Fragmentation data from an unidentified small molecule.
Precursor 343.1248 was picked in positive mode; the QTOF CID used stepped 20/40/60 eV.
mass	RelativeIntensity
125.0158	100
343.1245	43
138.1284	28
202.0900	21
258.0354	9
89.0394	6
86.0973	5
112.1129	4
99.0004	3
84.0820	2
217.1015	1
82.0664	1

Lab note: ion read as [M+H]+, so M = 343.1248 - 1.0073 = 342.1175 Da.
Taking C16H23ClN2O2S from the 78 candidates at 10 ppm (+1.9 ppm error, RDBE 6).
Product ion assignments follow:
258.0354 C11H13ClNO2S+, loss of piperidine (C5H11N)
202.0900 C9H16NO2S+, loss of C7H8ClN
138.1284 C9H16N+, loss of C7H8ClNO2S
125.0158 C7H6Cl+, loss of C9H18N2O2S; chlorobenzyl
112.1129 C7H14N+, loss of C9H10ClNO2S
89.0394 C7H5+, loss of C9H19ClN2O2S
86.0973 C5H12N+, loss of C11H12ClNO2S
The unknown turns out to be 3-{[(4-chlorophenyl)methyl]amino}-4-(piperidin-1-yl)-1lambda6-thiolane-1,1-dione; its formula is C16H23ClN2O2S and its SMILES is O=S1(=O)CC(NCc2ccc(Cl)cc2)C(N2CCCCC2)C1.
